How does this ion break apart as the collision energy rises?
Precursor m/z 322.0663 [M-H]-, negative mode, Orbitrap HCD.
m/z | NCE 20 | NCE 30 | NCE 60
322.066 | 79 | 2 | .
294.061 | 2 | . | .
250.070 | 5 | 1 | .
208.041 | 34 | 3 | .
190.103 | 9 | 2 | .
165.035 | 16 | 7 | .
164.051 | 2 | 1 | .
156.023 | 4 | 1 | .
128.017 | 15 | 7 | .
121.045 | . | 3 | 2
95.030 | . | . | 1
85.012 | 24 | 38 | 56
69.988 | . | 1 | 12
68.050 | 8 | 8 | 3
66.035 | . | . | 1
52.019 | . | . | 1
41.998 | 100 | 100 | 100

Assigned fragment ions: 41.998 CNO-
Best-fit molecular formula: C14H14FN3O3S
Proposed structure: CCc1nnsc1C(=O)NC(CC(=O)O)c1ccc(F)cc1
